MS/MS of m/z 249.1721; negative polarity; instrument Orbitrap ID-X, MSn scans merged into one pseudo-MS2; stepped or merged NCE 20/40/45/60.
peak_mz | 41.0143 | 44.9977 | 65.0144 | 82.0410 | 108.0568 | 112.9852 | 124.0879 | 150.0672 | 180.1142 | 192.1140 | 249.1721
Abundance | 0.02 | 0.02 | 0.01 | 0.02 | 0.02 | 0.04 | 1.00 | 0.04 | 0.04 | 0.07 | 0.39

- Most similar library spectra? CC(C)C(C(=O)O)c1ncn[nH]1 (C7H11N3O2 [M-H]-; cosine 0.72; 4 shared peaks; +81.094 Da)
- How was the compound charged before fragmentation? [M-H]-
- What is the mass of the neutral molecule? 250.1794
- MolecularFormula: C13H22N4O
- Precursor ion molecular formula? C13H21N4O-
- Identify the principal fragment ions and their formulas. 192.1140 C10H14N3O-; 180.1142 C9H14N3O-; 124.0879 C6H10N3-
- Note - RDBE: 5
- Compound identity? 3-methyl-N-[3-(propan-2-yl)-1H-pyrazol-5-yl]piperidine-3-carboxamide
- Write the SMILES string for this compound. CC(C)c1cc(NC(=O)C2(C)CCCNC2)n[nH]1
